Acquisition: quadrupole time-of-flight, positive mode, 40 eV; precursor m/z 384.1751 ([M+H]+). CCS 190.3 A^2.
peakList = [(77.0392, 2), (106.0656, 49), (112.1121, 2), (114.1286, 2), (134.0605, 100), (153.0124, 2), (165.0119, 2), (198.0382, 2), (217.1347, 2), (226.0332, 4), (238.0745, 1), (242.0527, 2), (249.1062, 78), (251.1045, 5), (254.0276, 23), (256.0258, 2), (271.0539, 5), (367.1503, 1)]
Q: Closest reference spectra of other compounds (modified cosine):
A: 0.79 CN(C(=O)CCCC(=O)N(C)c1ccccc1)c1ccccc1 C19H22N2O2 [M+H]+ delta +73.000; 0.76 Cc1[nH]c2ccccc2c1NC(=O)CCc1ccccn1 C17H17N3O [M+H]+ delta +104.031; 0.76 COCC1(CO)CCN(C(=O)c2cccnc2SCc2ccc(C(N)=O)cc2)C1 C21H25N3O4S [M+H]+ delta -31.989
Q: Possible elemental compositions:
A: C21H25N3O2S (+2.8 ppm), C15H30NO8P (-8.0 ppm), C12H24F2N7O3P (+8.3 ppm), C16H30ClNO7 (-8.5 ppm), C13H23F6N3O3 (+9.0 ppm); 79 CHNOPSFCl formulas within 10 ppm
Q: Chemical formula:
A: C21H25N3O2S
Q: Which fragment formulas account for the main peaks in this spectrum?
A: 271.0539 C14H11N2O2S+, 254.0276 C14H8NO2S+, 249.1062 C13H17N2OS+, 134.0605 C8H8NO+, 106.0656 C7H8N+
Q: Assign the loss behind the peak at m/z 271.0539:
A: C7H15N
Q: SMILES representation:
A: NC(=O)c1ccc(CSc2ncccc2C(=O)N2CCCCCCC2)cc1
